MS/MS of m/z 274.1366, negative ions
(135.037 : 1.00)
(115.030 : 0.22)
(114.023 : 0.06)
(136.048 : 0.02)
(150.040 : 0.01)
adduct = [M-H]-
candidate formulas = C15H18FN3O (+1.8 ppm), C13H23FNO2P (-4.2 ppm), C15H21N3S (-6.3 ppm), C10H21N5O2S (+8.3 ppm); 12 CHNOPSFCl formulas within 10 ppm
formula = C15H18FN3O
precursor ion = C15H17FN3O-
groups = amide; aniline nitrogen; nitrile; benzene ring; aryl fluoride
smiles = CNC(=O)C1CCC(Nc2cccc(F)c2C#N)CC1
instrument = Bruker timsTOF Pro 2
collision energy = 40 eV
ccs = 175.1
